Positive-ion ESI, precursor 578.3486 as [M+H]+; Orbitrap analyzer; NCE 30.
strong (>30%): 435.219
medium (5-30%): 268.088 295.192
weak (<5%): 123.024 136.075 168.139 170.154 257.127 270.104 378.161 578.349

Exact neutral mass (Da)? 577.3428. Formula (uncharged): C33H44FN5O3. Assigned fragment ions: 435.219 C25H28FN4O2+; 295.192 C18H23N4+; 268.088 C15H11FN3O+. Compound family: Benzene and substituted derivatives / Benzoic acids and derivatives. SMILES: CC(C)NC(=O)C1CCC(n2c(NC(=O)c3ccc(F)cc3)nc3ccc(CN4CCC(C(C)(C)O)CC4)cc32)CC1. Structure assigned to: Belizatinib.
